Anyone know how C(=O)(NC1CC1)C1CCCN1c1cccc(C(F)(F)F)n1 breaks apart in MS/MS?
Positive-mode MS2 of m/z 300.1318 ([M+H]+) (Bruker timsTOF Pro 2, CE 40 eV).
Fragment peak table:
146.0220 (5) <C6H3F3N+>, 173.0330 (3) <C7H4F3N2+>, 195.0734 (8) <C10H9F2N2+>, 215.0797 (100) <C10H10F3N2+>
